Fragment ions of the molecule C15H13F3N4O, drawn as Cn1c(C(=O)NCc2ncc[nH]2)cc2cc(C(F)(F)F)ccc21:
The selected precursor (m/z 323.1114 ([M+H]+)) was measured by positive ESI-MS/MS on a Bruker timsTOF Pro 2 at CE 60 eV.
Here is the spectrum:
[157.0266 100]
[81.0448 12] = C4H5N2+
[226.0480 6] = C11H7F3NO+
[137.0202 5]
[198.0527 5] = C10H7F3N+
